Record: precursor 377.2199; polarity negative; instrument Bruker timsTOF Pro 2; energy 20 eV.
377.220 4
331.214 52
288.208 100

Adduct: [M+HCOO]-
Formula: C18H28N4O2
Neutral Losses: CH2O2 (formic acid from the adduct) to 331.214
Rdbe: 7
Groups: amide, tertiary amine, urea, benzene ring
Smiles: C1CCCCN(Cc2ccc(CNC(=O)C(C)NC(N)=O)cc2)C1
